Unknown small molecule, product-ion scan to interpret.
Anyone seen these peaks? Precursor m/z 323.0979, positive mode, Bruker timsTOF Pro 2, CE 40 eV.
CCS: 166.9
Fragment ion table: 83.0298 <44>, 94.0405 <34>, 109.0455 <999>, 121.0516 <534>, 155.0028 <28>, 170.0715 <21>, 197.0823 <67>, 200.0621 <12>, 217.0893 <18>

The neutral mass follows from [M+H]+ as 323.0979 - 1.0073 = 322.0906 Da.
Got 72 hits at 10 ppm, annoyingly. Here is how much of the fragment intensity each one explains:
C14H15FN4O2S +2.0 ppm, 100%
C12H20FN2O3PS -3.1 ppm, 99%
C13H17ClF2N2O3 +3.3 ppm, 100%
C13H20ClFN2O2S -3.7 ppm, 100%
C9H16ClFN8S +4.7 ppm, 100%
Spectrum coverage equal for C14H15FN4O2S and C13H17ClF2N2O3. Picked C14H15FN4O2S, +2.0 ppm, RDBE 9.
Can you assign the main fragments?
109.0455 C7H6F+, loss of C7H10N4O2S; fluorobenzyl
94.0405 C4H4N3+, loss of C10H12FNO2S
Our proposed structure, CC(C)n1cc(C#N)c(NS(=O)(=O)Cc2ccccc2F)n1, matches the formula C14H15FN4O2S.
